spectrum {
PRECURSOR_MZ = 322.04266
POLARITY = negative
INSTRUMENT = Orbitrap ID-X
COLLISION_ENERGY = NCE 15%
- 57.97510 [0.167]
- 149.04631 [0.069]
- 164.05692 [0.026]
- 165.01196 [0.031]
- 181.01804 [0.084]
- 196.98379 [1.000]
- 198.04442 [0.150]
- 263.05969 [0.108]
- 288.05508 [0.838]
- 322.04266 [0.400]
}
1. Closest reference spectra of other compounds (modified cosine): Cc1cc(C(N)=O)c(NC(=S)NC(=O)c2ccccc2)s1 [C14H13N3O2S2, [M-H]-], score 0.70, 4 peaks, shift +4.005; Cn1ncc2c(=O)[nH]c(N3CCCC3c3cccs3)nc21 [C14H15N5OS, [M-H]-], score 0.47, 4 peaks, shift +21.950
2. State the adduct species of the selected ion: [M-H]-
3. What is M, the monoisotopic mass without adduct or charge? 323.0511
4. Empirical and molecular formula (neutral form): C12H13N5O2S2
5. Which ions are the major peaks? 198.04442 C6H8N5OS-; 196.98379 C7H5N2OS2-; 181.01804 C6H5N4OS-; 57.97510 CNS-
6. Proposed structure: Cn1nccc1C(=O)NC(=S)NNC(=O)Cc1cccs1
